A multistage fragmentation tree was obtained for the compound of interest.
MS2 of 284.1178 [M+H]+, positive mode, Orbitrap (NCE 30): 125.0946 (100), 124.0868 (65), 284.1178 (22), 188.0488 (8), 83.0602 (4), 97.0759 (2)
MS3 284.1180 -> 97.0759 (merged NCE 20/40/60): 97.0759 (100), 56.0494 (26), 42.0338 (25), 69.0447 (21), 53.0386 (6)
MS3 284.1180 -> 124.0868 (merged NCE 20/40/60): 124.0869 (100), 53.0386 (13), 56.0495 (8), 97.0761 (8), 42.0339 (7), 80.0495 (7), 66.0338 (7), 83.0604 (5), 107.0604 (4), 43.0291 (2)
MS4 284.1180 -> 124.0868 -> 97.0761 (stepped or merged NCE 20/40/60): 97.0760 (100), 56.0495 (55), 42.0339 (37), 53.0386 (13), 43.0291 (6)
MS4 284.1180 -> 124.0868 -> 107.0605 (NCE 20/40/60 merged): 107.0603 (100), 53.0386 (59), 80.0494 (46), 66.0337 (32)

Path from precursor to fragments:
C11H18N5O2S+ -(C6H9N3O2S)-> C5H9N2+
C11H18N5O2S+ -(C5H8N2O2S)-> C6H10N3+ -(CHN)-> C5H9N2+
C11H18N5O2S+ -(C5H8N2O2S)-> C6H10N3+ -(H3N)-> C6H7N2+
- Anyone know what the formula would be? C11H17N5O2S
- Best-matching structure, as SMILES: CCn1cc(S(=O)(=O)Nc2c(C)c(C)nn2C)cn1
